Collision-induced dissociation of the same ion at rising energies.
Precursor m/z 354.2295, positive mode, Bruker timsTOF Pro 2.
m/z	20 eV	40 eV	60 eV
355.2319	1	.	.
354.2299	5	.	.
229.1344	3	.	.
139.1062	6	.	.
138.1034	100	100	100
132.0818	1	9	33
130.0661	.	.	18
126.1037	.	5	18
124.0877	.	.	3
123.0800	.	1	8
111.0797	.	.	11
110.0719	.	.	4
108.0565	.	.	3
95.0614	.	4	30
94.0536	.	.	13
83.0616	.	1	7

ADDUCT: [M+H]+
FRAGMENTS: 138.1034 C7H12N3+, 132.0818 C9H10N+, 130.0661 C9H8N+, 126.1037 C6H12N3+, 95.0614 C5H7N2+, 94.0536 C5H6N2+
FORMULA: C20H27N5O
SMILES: CN(C)c1ncc(CN2Cc3ccccc3CC2C(=O)NC2CC2)n1C
